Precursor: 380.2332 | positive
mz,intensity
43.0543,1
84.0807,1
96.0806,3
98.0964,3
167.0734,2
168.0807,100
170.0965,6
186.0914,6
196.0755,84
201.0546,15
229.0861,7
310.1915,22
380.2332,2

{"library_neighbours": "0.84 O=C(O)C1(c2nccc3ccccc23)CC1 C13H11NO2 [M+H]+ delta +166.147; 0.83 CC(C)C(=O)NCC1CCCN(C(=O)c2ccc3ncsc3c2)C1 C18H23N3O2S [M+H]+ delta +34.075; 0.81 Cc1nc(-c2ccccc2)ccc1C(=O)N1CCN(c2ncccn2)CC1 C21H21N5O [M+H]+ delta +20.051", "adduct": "[M+H]+", "formula": "C23H29N3O2", "smiles": "C1Cc2nc3ccccc3c(C(=O)N3CCCC(CNC(=O)C(C)C)C3)c2C1", "instrument": "Orbitrap ID-X", "collision_energy": "NCE 45%"}
